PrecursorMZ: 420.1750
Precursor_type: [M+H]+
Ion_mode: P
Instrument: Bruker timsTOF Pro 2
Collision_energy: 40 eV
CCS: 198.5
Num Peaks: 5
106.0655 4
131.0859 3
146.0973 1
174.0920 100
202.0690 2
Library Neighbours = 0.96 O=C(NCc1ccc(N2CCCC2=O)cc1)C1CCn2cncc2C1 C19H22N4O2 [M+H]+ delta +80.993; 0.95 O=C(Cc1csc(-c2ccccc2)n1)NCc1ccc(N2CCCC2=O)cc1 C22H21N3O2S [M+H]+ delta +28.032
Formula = C24H25N3O2S
Precursor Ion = C24H26N3O2S+
Smiles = C1CCN(c2ccc(CNC(=O)Cc3csc(-c4ccc(C)cc4C)n3)cc2)C1=O
